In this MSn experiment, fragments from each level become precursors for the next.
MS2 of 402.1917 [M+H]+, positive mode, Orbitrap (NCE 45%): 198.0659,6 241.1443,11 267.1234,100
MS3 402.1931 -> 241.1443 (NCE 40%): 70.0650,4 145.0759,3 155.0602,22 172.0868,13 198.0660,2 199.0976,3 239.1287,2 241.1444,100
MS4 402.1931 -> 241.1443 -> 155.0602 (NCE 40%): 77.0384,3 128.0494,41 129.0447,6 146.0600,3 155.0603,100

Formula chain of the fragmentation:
C23H24N5O2+ -(C9H7NO2)-> C14H17N4+ -(C4H10N2)-> C10H7N2+
- From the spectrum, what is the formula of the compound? C23H23N5O2
- What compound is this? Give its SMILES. CC(=O)c1cccc(NC(=O)Nc2cccc(-c3ccc(N4CCCC4)nn3)c2)c1
- What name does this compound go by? 3-(3-ACETYLPHENYL)-1-{3-[6-(PYRROLIDIN-1-YL)PYRIDAZIN-3-YL]PHENYL}UREA
